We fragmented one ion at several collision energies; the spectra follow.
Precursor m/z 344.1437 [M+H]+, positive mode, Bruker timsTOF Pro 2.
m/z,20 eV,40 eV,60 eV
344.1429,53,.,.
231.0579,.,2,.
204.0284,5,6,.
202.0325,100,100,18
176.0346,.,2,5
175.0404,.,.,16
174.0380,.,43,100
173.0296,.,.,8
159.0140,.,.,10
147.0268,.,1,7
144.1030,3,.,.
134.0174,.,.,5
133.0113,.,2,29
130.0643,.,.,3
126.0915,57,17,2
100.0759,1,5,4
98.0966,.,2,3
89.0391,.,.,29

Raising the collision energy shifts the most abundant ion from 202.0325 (C11H8NOS+) to 174.0380 (C10H8NS+).
FRAGMENTS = 202.0325 C11H8NOS+, 174.0380 C10H8NS+, 126.0915 C7H12NO+, 89.0391 C7H5+
FORMULA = C18H21N3O2S
SMILES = Cc1nc(-c2ccc(C(=O)N3CC(N4CCOCC4)C3)cc2)cs1
